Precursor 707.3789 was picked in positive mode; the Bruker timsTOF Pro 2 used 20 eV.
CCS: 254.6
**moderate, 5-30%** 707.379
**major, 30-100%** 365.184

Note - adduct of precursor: [2M+Na]+
Q: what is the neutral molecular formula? C20H26N2O3
